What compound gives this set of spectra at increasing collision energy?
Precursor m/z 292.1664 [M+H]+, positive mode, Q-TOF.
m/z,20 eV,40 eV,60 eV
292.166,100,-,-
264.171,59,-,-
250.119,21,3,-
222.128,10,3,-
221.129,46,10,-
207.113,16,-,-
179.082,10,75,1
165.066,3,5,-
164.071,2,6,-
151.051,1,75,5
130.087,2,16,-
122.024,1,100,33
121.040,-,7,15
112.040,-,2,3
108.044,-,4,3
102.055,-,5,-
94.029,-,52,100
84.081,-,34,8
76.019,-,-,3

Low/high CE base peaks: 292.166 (C15H22N3O3+) / 94.029 (C5H4NO+).
Question: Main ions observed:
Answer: 264.171 C14H22N3O2+; 250.119 C12H16N3O3+; 221.129 C12H17N2O2+; 207.113 C11H15N2O2+; 179.082 C9H11N2O2+; 151.051 C7H7N2O2+; 122.024 C6H4NO2+; 121.040 C6H5N2O+
Question: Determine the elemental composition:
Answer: C15H21N3O3
Question: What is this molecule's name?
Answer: (3S)-3-methyl-4-[5-(propan-2-yloxy)pyridine-2-carbonyl]-1,4-diazepan-2-one
Question: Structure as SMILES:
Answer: CC(C)Oc1ccc(C(=O)N2CCCNC(=O)C2C)nc1
